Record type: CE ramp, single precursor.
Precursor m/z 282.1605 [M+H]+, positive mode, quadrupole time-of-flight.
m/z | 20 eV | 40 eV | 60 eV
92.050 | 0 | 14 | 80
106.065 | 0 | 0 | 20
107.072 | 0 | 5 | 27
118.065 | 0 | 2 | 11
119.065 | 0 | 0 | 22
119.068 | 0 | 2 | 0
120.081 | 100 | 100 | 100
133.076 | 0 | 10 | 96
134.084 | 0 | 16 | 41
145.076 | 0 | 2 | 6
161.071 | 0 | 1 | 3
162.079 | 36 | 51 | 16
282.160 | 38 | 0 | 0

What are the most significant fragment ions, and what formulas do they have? 162.079 C9H10N2O+, 134.084 C8H10N2+, 133.076 C8H9N2+, 120.081 C8H10N+, 118.065 C8H8N+, 107.072 C7H9N+, 106.065 C7H8N+, 92.050 C6H6N+
Based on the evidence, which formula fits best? C17H19N3O
Structural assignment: Cc1ccnc(C(C)Nc2ccc3c(c2)CCC(=O)N3)c1
